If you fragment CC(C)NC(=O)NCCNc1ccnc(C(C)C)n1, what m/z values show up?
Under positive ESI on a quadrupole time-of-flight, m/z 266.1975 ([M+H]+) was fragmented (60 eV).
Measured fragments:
mz,intensity,formula
69.0457,38,C3H5N2+
70.0294,8,C3H4NO+
79.0298,9,C4H3N2+
80.0501,7,
87.0560,75,C3H7N2O+
95.0483,18,
95.0609,43,C5H7N2+
107.0609,37,C6H7N2+
121.0764,35,C7H9N2+
122.0719,100,C6H8N3+
122.0845,43,C7H10N2+
123.0804,87,
136.0877,16,C7H10N3+
138.1032,100,C7H12N3+
148.0874,39,C8H10N3+
149.0951,8,
151.1110,14,
164.1187,18,C9H14N3+
191.0935,29,C9H11N4O+
Collision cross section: 170.9
